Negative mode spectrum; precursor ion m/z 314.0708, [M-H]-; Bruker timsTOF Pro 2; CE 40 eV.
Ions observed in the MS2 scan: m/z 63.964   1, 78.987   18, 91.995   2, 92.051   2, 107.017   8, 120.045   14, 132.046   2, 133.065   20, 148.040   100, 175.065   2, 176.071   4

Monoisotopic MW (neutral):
315.0777
What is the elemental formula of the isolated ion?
C13H16NO6S-
Fragment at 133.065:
C9H9O-
What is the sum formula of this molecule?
C13H17NO6S
Q: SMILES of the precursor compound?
Cc1cc(OCC(=O)O)ccc1NC(=O)C(C)S(C)(=O)=O
Title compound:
2-[4-(2-methanesulfonylpropanamido)-3-methylphenoxy]acetic acid
